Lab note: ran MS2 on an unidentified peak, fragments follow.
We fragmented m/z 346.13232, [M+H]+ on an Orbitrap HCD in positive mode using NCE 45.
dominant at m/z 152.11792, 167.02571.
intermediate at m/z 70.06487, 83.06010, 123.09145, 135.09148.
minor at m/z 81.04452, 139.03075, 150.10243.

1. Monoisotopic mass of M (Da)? 345.1244
2. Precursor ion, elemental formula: C18H21ClN3O2+
3. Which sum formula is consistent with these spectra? C18H20ClN3O2
4. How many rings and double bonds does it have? 10
5. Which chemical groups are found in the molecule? amide; benzene ring; piperidine; pyrazole; aryl chloride
6. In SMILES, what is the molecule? O=C(Cc1cc(Cl)cc2c1OCC2)N1CCCC(c2ccn[nH]2)C1
